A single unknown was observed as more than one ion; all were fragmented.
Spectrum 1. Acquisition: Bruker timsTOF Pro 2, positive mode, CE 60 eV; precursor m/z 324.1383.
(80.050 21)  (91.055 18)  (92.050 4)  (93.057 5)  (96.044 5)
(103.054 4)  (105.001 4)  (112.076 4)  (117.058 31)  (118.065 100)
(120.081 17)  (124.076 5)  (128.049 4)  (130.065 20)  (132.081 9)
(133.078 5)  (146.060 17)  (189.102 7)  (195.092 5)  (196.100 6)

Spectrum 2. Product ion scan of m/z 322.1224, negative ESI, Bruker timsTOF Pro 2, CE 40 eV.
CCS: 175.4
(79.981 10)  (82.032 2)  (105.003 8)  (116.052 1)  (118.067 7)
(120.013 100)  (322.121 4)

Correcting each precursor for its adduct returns 323.1310 from 324.1383 as [M+H]+; 323.1297 from 322.1224 as [M-H]-.
Question: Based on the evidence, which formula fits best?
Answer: C15H21N3O3S
Question: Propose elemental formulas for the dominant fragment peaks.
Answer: from the [M-H]- precursor, 120.013 C3H6NO2S-, 118.067 C8H8N-, 105.003 C3H5O2S-, 79.981 H2NO2S-
Question: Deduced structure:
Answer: CCN1C(=O)CC(CNS(=O)(=O)C2CC2)C1c1cccnc1
